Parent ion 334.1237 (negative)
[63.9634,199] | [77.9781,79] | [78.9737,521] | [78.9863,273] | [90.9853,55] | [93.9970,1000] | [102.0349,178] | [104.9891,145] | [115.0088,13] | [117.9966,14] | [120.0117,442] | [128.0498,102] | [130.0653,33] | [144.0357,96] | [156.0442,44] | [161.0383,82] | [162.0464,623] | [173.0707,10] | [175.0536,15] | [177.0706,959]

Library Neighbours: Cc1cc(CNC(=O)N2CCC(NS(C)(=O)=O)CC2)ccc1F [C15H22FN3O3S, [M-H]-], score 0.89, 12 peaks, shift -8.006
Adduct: [M-H]-
Candidate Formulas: C16H21N3O3S (+1.8 ppm), C14H23FNO5P (+3.5 ppm), C16H18FN3O4 (+8.5 ppm); 59 CHNOPSFCl formulas within 10 ppm
Formula: C16H21N3O3S
Name: N-{1-[3-(4-cyanophenyl)propanoyl]piperidin-4-yl}methanesulfonamide
Smiles: CS(=O)(=O)NC1CCN(C(=O)CCc2ccc(C#N)cc2)CC1
Instrument: Bruker timsTOF Pro 2
Collision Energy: 60 eV
Ccs: 187.3
